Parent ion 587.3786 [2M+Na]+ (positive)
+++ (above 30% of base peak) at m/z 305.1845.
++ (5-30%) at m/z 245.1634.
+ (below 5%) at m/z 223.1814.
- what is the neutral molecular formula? C15H26N2O3
- Best-matching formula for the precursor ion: C30H52N4NaO6+
- Assign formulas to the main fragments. 305.1845 C15H26N2NaO3+, 245.1634 C13H22N2NaO+, 223.1814 C13H23N2O+
- Top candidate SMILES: COC(=O)C1(C)CCCN1C1CCCN(C(C)C)C1=O
- MS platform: Bruker timsTOF Pro 2
- CE: stepped 20/40/60 eV
- Collision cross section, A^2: 231.8
